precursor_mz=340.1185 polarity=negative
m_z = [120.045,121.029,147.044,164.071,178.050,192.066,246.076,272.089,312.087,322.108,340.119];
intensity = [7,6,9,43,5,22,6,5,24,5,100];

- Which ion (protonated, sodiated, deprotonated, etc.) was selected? [M-H]-
- Possible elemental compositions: C19H19NO5 (-1.6 ppm), C20H20FNOS (+2.4 ppm), C12H21F6NOS (+2.8 ppm); 30 CHNOPSFCl formulas within 5 ppm
- Formula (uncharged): C19H19NO5
- Which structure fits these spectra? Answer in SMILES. COC(=O)c1ccc(C(=O)NCC2(O)CCOc3ccccc32)cc1
- MS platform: Orbitrap ID-X
- Collision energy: NCE 20
